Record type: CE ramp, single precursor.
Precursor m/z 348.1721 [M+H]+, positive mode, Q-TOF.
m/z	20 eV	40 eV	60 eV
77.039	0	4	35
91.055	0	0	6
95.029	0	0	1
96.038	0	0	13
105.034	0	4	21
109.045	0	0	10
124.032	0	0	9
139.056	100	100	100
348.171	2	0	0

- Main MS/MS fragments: 139.056 C8H8FO+, 109.045 C7H6F+, 105.034 C7H5O+, 96.038 C6H5F+, 77.039 C6H5+
- Suggest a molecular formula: C18H22FN3O3
- Structure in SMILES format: c1(CN2CCN(C(=O)c3c(C)noc3C)CC2)ccc(OC)c(F)c1
- Which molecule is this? 1-(3,5-dimethyl-1,2-oxazole-4-carbonyl)-4-[(3-fluoro-4-methoxyphenyl)methyl]piperazine
